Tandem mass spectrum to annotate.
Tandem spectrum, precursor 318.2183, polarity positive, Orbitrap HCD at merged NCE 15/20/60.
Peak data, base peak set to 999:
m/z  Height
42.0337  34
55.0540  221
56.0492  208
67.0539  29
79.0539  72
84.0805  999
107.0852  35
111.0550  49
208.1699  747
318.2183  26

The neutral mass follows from [M+H]+ as 318.2183 - 1.0073 = 317.2110 Da.
Q: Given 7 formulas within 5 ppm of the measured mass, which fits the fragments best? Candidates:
C15H28FN3O3 -1.4 ppm, 100%
C18H27N3O2 +2.2 ppm, 100%
C16H32NO3P -3.0 ppm, 98%
Coverage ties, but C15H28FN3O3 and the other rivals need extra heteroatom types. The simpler C18H27N3O2 is right (+2.2 ppm; RDBE 7).
Product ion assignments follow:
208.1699 C13H22NO+, loss of C5H6N2O
111.0550 C5H7N2O+, loss of C13H21NO
107.0852 C8H11+, loss of C10H17N3O2
84.0805 C5H10N+, loss of C13H18N2O2; tetrahydropyridinium (piperidine type)
79.0539 C6H7+, loss of C12H21N3O2
56.0492 C3H6N+, loss of C15H22N2O2
55.0540 C4H7+, loss of C14H21N3O2
Structural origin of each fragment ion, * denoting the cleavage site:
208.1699 *C1CCN(C(=O)CCC2CCCC2)CC1
111.0550 *Oc1ccc(C)nn1
84.0805 *C1CCN(*)CC1
55.0540 *CCCC*
Output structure Cc1ccc(OC2CCN(C(=O)CCC3CCCC3)CC2)nn1, formula C18H27N3O2.
